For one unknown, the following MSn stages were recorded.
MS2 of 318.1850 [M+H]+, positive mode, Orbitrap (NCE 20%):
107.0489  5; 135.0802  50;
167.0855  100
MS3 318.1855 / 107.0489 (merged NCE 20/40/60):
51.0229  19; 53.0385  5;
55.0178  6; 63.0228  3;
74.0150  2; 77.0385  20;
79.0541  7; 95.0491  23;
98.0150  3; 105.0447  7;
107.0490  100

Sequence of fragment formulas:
C22H24NO+, minus C15H17N gives C7H7O+
1. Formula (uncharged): C22H23NO
2. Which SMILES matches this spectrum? CCOc1ccc(CNC(c2ccccc2)c2ccccc2)cc1
